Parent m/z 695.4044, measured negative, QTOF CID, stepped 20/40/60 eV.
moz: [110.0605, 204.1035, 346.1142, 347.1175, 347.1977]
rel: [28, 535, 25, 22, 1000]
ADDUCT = [2M-H]-
FORMULA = C19H28N2O4
SMILES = c1ccc(C(=O)O)c(C2CCN(C(=O)NCC(C)(CC)OC)CC2)c1
